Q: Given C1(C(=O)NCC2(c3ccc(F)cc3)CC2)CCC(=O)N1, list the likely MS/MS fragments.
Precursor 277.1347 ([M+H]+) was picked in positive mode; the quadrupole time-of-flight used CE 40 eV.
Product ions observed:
HIGH [> 30 %] | 149.0767, 121.0451, 109.0453, 84.0448
MID [5–30 %] | 166.1032, 134.0526, 129.0705, 101.0385
CCS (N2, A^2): 160.6
